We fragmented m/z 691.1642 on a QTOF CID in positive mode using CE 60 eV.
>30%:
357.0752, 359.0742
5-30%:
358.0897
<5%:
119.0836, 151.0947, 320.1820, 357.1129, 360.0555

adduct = [2M+Na]+
neutral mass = 334.0884
formula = C17H16ClFN2O2
rdbe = 10
groups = amide, benzene ring, aryl fluoride, aryl chloride
smiles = O=C(CCCNC(=O)c1ccc(Cl)cc1)Nc1ccc(F)cc1
